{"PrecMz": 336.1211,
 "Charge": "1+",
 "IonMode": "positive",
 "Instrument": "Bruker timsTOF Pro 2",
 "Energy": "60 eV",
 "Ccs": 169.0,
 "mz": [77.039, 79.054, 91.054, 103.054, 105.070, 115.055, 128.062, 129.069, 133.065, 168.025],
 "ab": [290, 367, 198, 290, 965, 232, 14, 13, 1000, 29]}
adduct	[M+H]+
candidate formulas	C18H16F3NO2 (+1.5 ppm), C18H19F2NOS (-5.1 ppm), C10H18ClN7O4 (+8.8 ppm); 69 CHNOPSFCl formulas within 10 ppm
formula	C18H16F3NO2
fragments	133.065 C9H9O+, 115.055 C9H7+, 105.070 C8H9+, 103.054 C8H7+, 91.054 C7H7+, 79.054 C6H7+, 77.039 C6H5+
smiles	O=C(CC1OCCc2ccccc21)Nc1ccccc1C(F)(F)F
